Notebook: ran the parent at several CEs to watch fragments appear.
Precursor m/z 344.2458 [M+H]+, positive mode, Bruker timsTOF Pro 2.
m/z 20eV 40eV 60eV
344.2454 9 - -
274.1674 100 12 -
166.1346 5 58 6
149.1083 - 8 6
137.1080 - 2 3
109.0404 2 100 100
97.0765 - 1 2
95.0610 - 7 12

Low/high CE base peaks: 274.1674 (C14H20N5O+) / 109.0404 (C5H5N2O+).
FRAGMENTS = 274.1674 C14H20N5O+, 166.1346 C9H16N3+, 109.0404 C5H5N2O+, 95.0610 C5H7N2+
FORMULA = C19H29N5O
SMILES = Cn1cc(CC2CCN(C(=O)c3cc(C)nn3C(CC)CC)C2)cn1
